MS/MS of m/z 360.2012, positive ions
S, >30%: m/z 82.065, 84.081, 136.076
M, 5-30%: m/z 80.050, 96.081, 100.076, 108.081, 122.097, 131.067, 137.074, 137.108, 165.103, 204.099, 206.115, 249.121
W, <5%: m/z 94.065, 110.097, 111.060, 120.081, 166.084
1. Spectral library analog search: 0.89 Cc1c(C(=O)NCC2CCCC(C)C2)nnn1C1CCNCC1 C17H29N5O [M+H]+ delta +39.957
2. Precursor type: [M+H]+
3. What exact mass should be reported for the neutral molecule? 359.1933
4. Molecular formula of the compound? C16H24F3N5O
5. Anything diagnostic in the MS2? 84.081 = tetrahydropyridinium (piperidine type)
6. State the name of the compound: 5-methyl-1-(piperidin-4-yl)-N-[2-(trifluoromethyl)cyclohexyl]-1H-1,2,3-triazole-4-carboxamide
7. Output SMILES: Cc1c(C(=O)NC2CCCCC2C(F)(F)F)nnn1C1CCNCC1
8. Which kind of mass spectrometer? Bruker timsTOF Pro 2
9. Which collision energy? 40 eV
10. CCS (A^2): 194.4
